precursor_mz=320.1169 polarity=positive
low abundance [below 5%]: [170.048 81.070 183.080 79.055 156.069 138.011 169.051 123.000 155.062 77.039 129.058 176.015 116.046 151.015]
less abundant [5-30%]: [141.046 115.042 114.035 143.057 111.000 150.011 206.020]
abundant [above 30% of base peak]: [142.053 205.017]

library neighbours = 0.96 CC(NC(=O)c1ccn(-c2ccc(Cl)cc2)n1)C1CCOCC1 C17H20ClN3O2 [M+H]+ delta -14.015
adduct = [M+H]+
formula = C16H18ClN3O2
fragments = 205.017 C10H6ClN2O+; 142.053 C9H6N2+; 111.000 C6H4Cl+; 81.070 C6H9+; 79.055 C6H7+
smiles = CC1(C)CC(NC(=O)c2ccn(-c3ccc(Cl)cc3)n2)CO1
name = 1-(4-chlorophenyl)-N-(5,5-dimethyloxolan-3-yl)-1H-pyrazole-3-carboxamide
instrument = Bruker timsTOF Pro 2
collision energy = 60 eV
ccs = 178.5
